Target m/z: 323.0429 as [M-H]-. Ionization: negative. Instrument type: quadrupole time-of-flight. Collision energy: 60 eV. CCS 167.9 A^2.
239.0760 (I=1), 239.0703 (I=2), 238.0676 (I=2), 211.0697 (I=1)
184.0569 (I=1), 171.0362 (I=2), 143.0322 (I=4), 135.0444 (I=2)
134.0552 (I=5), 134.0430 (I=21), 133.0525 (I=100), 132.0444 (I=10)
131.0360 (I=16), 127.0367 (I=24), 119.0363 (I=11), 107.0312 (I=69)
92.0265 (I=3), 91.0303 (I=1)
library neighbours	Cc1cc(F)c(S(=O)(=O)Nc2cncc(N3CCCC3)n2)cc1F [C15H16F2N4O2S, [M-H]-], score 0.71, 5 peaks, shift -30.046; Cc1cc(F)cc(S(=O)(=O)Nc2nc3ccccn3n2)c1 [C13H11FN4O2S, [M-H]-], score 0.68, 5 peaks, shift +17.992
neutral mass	324.0493
formula	C13H10F2N4O2S
fragments	133.0525 C6H5N4-, 131.0360 C6H3N4-, 127.0367 C7H5F2-
smiles	Cc1cc(F)c(S(=O)(=O)Nc2ccc3nncn3c2)cc1F
name	2,5-difluoro-4-methyl-N-{[1,2,4]triazolo[4,3-a]pyridin-6-yl}benzene-1-sulfonamide
